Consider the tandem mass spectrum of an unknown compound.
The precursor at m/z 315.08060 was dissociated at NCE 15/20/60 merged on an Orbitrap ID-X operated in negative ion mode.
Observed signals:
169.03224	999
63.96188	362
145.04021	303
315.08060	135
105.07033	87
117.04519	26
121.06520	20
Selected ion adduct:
[M-H]-
Neutral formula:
C16H16N2O3S
Title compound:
4-[(3,4-dimethylphenyl)sulfonyl]-3,4-dihydro-2(1H)-quinoxalinone
Identify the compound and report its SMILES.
Cc1ccc(S(=O)(=O)N2CC(=O)Nc3ccccc32)cc1C
